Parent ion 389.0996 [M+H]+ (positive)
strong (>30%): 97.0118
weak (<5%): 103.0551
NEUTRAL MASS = 388.0915
FORMULA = C19H20N2O3S2
SMILES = C1C(N(Cc2ncc(-c3ccccc3)o2)Cc2cccs2)CCS1(=O)=O
NAME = 3-{[(5-phenyl-1,3-oxazol-2-yl)methyl][(thiophen-2-yl)methyl]amino}-1lambda6-thiolane-1,1-dione
INSTRUMENT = Bruker timsTOF Pro 2
COLLISION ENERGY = 60 eV
CCS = 185.2
